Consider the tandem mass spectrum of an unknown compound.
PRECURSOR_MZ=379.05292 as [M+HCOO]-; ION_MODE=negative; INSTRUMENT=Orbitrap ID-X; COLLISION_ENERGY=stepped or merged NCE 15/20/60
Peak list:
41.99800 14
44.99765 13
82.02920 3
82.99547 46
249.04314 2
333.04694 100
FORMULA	C16H15ClN2O2S
SMILES	O=C(NCC1CC(=O)N(c2ccc(Cl)cc2)C1)c1cccs1
